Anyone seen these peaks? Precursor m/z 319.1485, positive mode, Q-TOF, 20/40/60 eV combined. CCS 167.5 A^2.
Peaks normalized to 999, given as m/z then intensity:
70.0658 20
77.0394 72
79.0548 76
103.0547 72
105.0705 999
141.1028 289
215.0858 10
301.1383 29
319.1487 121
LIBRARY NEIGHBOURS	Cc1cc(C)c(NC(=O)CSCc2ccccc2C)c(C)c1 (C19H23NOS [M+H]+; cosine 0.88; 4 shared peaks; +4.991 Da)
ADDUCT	[M+H]+
CANDIDATE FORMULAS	C12H17F3N6O (-1.2 ppm), C15H16F2N6 (+2.4 ppm), C17H22N2O2S (+3.2 ppm), C13H26Cl2F2N2 (-9.1 ppm); 47 CHNOPSFCl formulas within 10 ppm
FORMULA	C17H22N2O2S
FRAGMENTS	141.1028 C7H13N2O+; 105.0705 C8H9+; 103.0547 C8H7+; 79.0548 C6H7+; 77.0394 C6H5+
DIAGNOSTIC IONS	77.0394 = phenyl
SMILES	Cc1ccc(CSCC(=O)NC2CCN(C3CC3)C2=O)cc1
